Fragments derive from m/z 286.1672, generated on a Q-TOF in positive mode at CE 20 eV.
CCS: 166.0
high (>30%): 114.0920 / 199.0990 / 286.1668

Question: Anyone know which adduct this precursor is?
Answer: [M+H]+
Question: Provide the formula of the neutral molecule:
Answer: C15H19N5O
Question: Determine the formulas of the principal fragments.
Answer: 199.0990 C11H11N4+, 114.0920 C6H12NO+
Question: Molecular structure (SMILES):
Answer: CN(CCN1CCOCC1)c1nc2ccccn2c1C#N
